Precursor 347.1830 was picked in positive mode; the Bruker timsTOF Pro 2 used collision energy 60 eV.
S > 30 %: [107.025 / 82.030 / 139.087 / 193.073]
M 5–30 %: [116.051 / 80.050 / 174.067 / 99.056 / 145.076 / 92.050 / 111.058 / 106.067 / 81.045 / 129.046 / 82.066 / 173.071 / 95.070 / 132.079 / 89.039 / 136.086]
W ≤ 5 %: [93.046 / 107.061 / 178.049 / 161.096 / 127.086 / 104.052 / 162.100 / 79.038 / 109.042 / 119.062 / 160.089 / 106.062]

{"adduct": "[M+H]+", "formula": "C16H22N6O3", "smiles": "n1(C)c(=O)c(C#N)c(N2CCC(N3CCN(C)C3=O)CC2)n(C)c1=O"}
